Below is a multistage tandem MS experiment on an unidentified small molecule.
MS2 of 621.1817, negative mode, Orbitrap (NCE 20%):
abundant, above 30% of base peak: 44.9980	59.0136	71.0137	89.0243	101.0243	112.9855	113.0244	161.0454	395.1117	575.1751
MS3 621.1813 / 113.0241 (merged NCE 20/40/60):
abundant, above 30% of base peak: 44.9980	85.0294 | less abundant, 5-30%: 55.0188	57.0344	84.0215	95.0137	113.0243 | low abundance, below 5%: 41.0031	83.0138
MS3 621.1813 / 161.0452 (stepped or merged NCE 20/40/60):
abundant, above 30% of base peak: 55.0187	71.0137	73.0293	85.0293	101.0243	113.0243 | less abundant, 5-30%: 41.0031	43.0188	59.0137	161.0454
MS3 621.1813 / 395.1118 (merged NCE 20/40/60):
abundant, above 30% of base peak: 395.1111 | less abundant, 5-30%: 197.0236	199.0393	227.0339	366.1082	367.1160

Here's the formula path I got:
C29H33O15-, minus C24H28O12 gives C5H5O3-
C29H33O15-, minus C23H24O10 gives C6H9O5-
C29H33O15-, minus C7H14O8 gives C22H19O7-
adduct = [M+HCOO]-
formula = C28H32O13
class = Lignan lactones / Podophyllotoxins
smiles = COc1cc(C2c3cc4c(cc3C(OC3OC(CO)C(O)C(O)C3O)C3COC(=O)C23)OCO4)cc(OC)c1OC
name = Podophyllotoxin 4-O-glucoside
reported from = Sinopodophyllum hexandrum, Linum flavum, Linum catharticum, Linum cariense
